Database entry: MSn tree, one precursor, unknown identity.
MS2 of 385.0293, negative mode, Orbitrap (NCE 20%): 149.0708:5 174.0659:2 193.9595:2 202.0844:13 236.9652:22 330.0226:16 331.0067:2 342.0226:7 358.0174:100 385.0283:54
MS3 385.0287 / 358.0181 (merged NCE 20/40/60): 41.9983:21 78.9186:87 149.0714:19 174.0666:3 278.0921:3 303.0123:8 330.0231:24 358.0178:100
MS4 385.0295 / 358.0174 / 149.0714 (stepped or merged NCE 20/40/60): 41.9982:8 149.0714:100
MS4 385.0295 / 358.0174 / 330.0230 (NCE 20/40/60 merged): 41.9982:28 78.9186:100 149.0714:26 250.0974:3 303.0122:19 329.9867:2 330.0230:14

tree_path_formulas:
C17H14BrN4O2-, minus CHN gives C16H13BrN3O2-, minus CO gives C15H13BrN3O-
Adduct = [M-H]-
Formula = C17H15BrN4O2
Smiles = O=C(Cn1c2c(c(=O)n3ncnc13)CCCC2)c1ccc(Br)cc1
Name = 4-[2-(4-bromophenyl)-2-oxoethyl]-5,6,7,8-tetrahydro[1,2,4]triazolo[5,1-b]quinazolin-9(4H)-one
